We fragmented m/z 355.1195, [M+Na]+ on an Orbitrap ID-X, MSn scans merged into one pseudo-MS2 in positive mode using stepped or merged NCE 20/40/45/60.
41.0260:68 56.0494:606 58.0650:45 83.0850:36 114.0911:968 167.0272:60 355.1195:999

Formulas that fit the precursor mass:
C16H20N4O2S (-1.3 ppm), C18H21ClN2O2 (+3.4 ppm), C10H26Cl2N6S (-4.2 ppm); 30 CHNOPSFCl formulas within 5 ppm
Molecular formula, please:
C16H20N4O2S
Can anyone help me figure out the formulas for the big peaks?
114.0911 C6H12NO+, 83.0850 C6H11+, 58.0650 C3H8N+, 56.0494 C3H6N+, 41.0260 C2H3N+
Going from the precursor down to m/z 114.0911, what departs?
C10H8N3NaOS
Structure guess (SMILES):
Cc1cccn2c(=O)nc(SCC(=O)NC3CCCCC3)nc12
